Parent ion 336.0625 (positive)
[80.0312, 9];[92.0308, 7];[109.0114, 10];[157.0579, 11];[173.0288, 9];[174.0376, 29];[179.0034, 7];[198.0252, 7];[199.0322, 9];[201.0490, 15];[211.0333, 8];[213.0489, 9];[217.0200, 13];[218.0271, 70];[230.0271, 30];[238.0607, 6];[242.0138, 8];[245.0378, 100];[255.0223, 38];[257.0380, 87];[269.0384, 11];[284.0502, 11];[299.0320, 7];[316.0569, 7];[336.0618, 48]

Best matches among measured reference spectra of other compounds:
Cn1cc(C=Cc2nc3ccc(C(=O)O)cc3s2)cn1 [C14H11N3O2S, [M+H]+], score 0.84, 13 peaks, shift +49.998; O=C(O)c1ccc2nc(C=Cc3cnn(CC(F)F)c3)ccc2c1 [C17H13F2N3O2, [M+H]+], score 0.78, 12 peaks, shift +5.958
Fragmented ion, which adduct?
[M+H]+
State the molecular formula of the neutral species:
C15H11F2N3O2S
Substance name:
2-{2-[1-(2,2-difluoroethyl)-1H-pyrazol-4-yl]ethenyl}-1,3-benzothiazole-6-carboxylic acid
Structure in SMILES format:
C(F)(F)Cn1cc(C=Cc2nc3ccc(C(=O)O)cc3s2)cn1
Which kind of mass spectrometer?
Bruker timsTOF Pro 2
Which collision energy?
40 eV
Collision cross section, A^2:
181.9
